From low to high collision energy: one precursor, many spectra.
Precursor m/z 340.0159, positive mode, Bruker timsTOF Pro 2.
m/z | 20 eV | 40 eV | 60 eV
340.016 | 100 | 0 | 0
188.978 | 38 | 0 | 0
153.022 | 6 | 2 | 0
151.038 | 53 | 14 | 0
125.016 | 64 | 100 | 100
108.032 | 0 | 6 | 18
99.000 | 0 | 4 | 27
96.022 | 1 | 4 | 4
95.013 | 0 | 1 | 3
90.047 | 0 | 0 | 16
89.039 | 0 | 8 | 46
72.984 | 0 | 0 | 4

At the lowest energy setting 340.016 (C13H11ClN3O4S+) is the base peak; at the highest, 125.016 (C7H6Cl+) is.
1. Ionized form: [M+H]+
2. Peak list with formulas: 188.978 C7H6ClO2S+; 125.016 C7H6Cl+; 90.047 C7H6+; 89.039 C7H5+
3. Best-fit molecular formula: C13H10ClN3O4S
4. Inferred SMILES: Cc1c(Cl)cccc1S(=O)(=O)Nc1nnc(-c2ccco2)o1
